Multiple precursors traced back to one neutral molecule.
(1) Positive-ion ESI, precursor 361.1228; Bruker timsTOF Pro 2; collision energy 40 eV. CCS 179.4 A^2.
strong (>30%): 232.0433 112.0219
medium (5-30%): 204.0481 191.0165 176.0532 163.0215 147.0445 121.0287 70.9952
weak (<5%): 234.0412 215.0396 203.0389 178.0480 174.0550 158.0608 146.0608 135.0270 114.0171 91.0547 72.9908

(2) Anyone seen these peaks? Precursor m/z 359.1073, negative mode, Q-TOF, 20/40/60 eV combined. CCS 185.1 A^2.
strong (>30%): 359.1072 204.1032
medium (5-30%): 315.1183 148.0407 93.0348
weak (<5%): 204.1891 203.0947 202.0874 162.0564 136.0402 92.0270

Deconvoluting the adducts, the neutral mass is 360.1155 from 361.1228 as [M+H]+; 360.1146 from 359.1073 as [M-H]-.
What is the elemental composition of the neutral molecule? C18H20N2O4S. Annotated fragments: from the [M-H]- precursor, 315.1183 C17H19N2O2S-; 204.1032 C12H14NO2-; 202.0874 C12H12NO2-; 148.0407 C8H6NO2-; 93.0348 C6H5O-. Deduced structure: Cc1nc(COc2cccc(C(=O)N3CCCC(C(=O)O)C3)c2)cs1.
